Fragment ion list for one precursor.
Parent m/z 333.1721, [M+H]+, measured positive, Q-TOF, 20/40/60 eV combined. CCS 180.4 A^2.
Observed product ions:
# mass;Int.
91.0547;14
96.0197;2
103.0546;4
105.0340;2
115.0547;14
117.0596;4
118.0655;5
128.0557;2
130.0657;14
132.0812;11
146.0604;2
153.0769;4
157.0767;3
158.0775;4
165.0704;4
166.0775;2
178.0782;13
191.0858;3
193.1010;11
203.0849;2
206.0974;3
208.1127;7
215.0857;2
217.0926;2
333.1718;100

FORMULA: C20H20N4O
SMILES: CCn1nncc1C(=O)N1CCc2ccccc2C1c1ccccc1
NAME: (1R)-2-(1-ethyl-1H-1,2,3-triazole-5-carbonyl)-1-phenyl-1,2,3,4-tetrahydroisoquinoline
